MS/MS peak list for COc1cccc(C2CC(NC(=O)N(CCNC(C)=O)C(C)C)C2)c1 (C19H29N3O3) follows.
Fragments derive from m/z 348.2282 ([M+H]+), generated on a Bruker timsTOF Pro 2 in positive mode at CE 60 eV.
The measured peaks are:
+++ (over 30%)	86.0605 [C4H8NO+]
++ (5 to 30%)	87.0558	129.1029 [C6H13N2O+]
+ (up to 5%)	91.0551 [C7H7+]
